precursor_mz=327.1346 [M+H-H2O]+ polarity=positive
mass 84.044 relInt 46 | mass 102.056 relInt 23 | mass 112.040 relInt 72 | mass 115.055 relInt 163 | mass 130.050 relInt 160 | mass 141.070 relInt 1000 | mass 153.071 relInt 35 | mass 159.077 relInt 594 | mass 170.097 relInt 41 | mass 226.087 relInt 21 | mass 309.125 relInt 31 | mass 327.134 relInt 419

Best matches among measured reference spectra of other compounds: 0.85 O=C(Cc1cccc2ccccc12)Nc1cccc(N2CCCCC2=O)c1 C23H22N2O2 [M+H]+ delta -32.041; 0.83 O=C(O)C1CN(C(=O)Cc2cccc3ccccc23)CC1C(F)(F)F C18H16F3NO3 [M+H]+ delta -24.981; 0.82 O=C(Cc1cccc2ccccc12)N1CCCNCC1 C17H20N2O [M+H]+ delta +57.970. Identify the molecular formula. C18H20N2O5. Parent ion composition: C18H19N2O4+. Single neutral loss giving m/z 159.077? C12H8O. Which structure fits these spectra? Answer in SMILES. CC(O)(CNC(=O)CNC(=O)Cc1cccc2ccccc12)C(=O)O. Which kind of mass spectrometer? Bruker timsTOF Pro 2. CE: 20/40/60 eV combined. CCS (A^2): 173.7.
